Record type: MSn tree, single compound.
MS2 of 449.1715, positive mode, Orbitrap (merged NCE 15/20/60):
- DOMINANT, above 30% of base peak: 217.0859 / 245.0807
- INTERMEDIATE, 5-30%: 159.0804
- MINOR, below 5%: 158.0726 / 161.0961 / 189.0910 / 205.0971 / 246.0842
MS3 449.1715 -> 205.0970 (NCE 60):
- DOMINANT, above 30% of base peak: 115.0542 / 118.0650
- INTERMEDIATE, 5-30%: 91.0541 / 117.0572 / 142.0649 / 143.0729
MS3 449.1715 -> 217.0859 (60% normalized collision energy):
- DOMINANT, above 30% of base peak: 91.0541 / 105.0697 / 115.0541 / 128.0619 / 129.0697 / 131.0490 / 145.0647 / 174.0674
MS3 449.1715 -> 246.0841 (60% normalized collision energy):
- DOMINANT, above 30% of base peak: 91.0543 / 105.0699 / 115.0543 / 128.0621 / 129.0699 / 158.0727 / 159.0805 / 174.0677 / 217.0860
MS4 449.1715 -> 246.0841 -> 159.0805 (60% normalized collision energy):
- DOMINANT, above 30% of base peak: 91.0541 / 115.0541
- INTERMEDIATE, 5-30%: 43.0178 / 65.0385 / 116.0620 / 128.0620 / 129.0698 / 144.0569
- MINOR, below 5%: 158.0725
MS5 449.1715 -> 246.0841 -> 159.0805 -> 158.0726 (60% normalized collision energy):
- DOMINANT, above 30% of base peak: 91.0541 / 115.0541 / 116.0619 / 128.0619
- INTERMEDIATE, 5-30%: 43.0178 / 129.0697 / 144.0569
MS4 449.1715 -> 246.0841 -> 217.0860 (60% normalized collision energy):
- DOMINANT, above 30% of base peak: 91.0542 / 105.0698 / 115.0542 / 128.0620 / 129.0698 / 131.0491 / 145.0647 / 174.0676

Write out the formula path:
C25H25N2O6+ -(C14H12O4)-> C11H13N2O2+
C25H25N2O6+ -(C12H12N2O3)-> C13H13O3+
ADDUCT	[M+H]+
FORMULA	C25H24N2O6
SMILES	COc1cc(C)cc2oc(=O)c(CC(=O)NC(Cc3c[nH]c4ccccc34)C(=O)O)c(C)c12
NAME	EiM07-29535
